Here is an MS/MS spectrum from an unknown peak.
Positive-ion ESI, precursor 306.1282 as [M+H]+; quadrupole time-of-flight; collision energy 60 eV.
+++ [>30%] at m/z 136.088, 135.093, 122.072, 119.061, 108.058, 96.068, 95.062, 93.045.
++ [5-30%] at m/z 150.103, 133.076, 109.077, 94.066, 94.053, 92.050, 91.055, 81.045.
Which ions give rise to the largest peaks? 136.088 C7H10N3+; 122.072 C6H8N3+; 119.061 C7H7N2+; 96.068 C5H8N2+; 95.062 C5H7N2+
Determine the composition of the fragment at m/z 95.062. C5H7N2+
Interpret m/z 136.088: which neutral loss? C8H10O2S
Notable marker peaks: 91.055 = benzyl/tropylium
Give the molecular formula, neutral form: C15H19N3O2S
double_bond_equivalents: 8
Structure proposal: c1ccccc1CS(=O)(=O)NC1CCCc2nn(C)cc21
Proper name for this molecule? N-(2-methyl-4,5,6,7-tetrahydro-2H-indazol-4-yl)-1-phenylmethanesulfonamide
